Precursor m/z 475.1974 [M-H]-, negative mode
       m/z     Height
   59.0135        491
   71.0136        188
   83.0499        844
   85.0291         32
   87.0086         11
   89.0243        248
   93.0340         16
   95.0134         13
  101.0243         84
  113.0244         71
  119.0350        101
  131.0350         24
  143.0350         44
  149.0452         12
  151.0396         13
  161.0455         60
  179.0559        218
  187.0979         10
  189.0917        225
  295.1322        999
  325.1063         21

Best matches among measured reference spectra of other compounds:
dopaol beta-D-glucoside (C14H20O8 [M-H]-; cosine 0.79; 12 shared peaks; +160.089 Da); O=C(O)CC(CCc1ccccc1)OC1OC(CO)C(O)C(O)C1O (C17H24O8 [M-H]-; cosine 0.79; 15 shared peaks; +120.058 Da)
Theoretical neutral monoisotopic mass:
476.2046
Give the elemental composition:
C25H32O9
Write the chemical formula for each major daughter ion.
89.0243 C3H5O3-, 83.0499 C5H7O-, 59.0135 C2H3O2-
Key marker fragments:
113.0244 = hexuronic-acid or hexose ring fragment; 59.0135 = acetate or sugar cross-ring ion
To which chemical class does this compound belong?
Phenylpropanoids and polyketides > Diarylheptanoids > Linear diarylheptanoids
Biosynthetic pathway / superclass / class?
Shikimates and Phenylpropanoids > Diarylheptanoids
Proposed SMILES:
C(O)C1OC(OC(CCc2ccc(O)cc2)CC(=O)CCc2ccc(O)cc2)C(O)C(O)C1O
Which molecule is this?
1,7-bis(4-hydroxyphenyl)-5-[(2R,3R,4S,5S,6R)-3,4,5-trihydroxy-6-(hydroxymethyl)oxan-2-yl]oxyheptan-3-one
Most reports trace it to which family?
Betulaceae
Instrument:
Orbitrap ID-X
Collision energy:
merged NCE 15/20/60
